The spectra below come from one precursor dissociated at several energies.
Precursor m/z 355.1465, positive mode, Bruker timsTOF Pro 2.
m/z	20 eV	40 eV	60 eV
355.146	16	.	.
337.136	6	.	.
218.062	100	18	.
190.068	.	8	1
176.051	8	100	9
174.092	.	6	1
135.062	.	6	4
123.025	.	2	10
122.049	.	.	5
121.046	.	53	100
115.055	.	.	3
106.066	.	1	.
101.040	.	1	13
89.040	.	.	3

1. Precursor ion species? [M+H]+
2. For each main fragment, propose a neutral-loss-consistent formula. 218.062 C12H9FNO2+, 176.051 C10H7FNO+
3. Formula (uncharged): C20H19FN2O3
4. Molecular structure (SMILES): COCc1ccc(NC(=O)CCc2ncc(-c3ccc(F)cc3)o2)cc1
